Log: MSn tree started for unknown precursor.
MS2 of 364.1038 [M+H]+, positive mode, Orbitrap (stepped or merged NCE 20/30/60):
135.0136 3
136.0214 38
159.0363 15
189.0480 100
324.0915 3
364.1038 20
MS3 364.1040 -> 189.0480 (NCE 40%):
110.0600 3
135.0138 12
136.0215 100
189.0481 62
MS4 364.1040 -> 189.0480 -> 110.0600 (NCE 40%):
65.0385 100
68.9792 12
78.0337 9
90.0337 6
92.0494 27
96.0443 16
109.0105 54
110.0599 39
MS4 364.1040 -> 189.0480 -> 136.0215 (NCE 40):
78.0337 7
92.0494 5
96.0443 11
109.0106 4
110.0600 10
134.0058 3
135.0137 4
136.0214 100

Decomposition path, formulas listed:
C16H16F2N5OS+ -(C6H7F2N3O)-> C10H9N2S+ -(C3H3N)-> C7H6NS+
Q: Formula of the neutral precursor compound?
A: C16H15F2N5OS
Q: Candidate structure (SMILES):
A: Cn1ncc(C(=O)NCCc2nc(-c3ccccn3)cs2)c1C(F)F
